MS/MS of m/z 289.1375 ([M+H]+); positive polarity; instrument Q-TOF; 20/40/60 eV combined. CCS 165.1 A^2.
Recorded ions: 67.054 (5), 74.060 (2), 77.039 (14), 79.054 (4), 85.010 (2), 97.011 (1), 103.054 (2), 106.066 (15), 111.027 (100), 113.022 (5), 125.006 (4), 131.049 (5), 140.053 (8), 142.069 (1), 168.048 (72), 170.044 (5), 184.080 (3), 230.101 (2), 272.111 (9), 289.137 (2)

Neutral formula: C16H20N2OS. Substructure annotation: amide; primary amine; benzene ring; thiophene. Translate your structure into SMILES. CN(CCc1cccs1)C(=O)CC(N)c1ccccc1. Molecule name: 3-amino-N-methyl-3-phenyl-N-[2-(thiophen-2-yl)ethyl]propanamide.
